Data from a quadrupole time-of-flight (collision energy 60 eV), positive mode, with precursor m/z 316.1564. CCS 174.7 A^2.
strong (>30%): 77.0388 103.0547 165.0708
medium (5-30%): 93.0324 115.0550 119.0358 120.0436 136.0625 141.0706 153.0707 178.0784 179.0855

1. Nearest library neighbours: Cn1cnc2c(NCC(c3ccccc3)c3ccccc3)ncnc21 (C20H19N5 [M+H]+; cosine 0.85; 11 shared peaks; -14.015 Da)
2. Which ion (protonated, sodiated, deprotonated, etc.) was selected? [M+H]+
3. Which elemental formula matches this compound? C19H17N5
4. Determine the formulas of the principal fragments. 179.0855 C14H11+; 178.0784 C14H10+; 165.0708 C13H9+; 136.0625 C5H6N5+; 120.0436 C5H4N4+; 119.0358 C5H3N4+; 103.0547 C8H7+; 77.0388 C6H5+
5. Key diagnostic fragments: 136.0625 = protonated adenine; 77.0388 = phenyl
6. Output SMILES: c12[nH]cnc1ncnc2NCC(c1ccccc1)c1ccccc1
7. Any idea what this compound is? N-(2,2-diphenylethyl)-7H-purin-6-amine
